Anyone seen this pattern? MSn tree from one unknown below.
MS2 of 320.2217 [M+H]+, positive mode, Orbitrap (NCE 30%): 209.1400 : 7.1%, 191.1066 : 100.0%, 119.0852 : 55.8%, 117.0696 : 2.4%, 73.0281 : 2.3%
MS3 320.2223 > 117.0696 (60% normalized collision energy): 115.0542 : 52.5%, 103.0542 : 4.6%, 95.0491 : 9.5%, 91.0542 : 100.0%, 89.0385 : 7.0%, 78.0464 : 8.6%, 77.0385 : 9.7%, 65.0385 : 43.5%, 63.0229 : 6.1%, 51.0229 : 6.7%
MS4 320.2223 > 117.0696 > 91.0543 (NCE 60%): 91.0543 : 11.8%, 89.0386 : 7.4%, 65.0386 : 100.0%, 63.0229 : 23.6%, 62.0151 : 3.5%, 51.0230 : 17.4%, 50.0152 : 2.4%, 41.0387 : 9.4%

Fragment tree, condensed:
C19H30NO3+ -(C10H21NO3)-> C9H9+ -(C2H2)-> C7H7+
formula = C19H29NO3
smiles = Cc1cc(C2OCCO2)c(C)cc1CNC1CCOC(C)(C)C1
